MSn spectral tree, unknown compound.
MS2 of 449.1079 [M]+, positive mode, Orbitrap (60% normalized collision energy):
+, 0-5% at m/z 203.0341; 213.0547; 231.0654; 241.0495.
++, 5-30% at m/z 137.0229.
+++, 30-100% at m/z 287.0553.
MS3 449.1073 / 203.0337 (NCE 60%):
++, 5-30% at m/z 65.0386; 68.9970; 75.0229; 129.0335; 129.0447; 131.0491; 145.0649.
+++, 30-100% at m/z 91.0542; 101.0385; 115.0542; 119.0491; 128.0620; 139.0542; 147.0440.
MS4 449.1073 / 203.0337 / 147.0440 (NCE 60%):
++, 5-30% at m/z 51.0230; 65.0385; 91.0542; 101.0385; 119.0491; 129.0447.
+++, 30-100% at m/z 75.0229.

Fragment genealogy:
C21H21O11+, minus C10H14O7 gives C11H7O4+, minus C2O2 gives C9H7O2+
Anyone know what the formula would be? C21H21O11+
What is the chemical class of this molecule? Flavonoid glycosides
Structure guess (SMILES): OC1C(CO)OC(Oc2cc3c(O)cc(O)cc3[o+]c2-c2ccc(O)c(O)c2)C(O)C1O
